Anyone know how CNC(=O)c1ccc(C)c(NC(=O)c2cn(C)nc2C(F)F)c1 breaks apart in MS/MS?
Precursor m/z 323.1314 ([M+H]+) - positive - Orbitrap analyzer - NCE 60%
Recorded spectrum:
strong (>30%): 58.029 159.037 226.098 252.077 253.072 266.117 267.088 268.096
